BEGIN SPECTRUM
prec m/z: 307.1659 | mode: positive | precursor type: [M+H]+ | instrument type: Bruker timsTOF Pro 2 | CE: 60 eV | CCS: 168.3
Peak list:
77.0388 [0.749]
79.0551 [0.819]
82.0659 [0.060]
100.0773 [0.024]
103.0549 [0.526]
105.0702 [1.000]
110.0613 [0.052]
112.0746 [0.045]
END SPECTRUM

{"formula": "C16H22N2O4", "fragments": "105.0702 C8H9+, 79.0551 C6H7+, 77.0388 C6H5+", "name": "3-hydroxy-1-[2-(2-phenylethoxy)acetyl]piperidine-3-carboxamide", "smiles": "C1(O)(C(N)=O)CCCN(C(=O)COCCc2ccccc2)C1"}
